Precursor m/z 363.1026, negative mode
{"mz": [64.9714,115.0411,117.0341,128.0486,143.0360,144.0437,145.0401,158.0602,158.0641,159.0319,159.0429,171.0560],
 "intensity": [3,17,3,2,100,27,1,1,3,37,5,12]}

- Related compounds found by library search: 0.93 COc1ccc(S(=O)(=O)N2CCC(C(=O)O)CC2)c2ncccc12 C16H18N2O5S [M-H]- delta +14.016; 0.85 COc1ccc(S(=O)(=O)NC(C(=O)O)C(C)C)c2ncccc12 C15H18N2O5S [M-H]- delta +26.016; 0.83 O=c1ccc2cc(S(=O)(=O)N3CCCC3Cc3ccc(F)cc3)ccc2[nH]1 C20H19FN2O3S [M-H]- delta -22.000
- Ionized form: [M-H]-
- Formula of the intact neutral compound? C17H20N2O5S
- What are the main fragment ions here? 144.0437 C9H6NO-
- Which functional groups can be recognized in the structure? carboxylic acid; methoxy; sulfonamide; benzene ring; pyridine; piperidine
- Proposed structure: COc1ccc(S(=O)(=O)N2CCCC(CC(=O)O)C2)c2ncccc12
- Annotated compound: 2-{1-[(5-methoxyquinolin-8-yl)sulfonyl]piperidin-3-yl}acetic acid
- Instrument: Bruker timsTOF Pro 2
- Collision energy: 60 eV
- CCS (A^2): 176.7
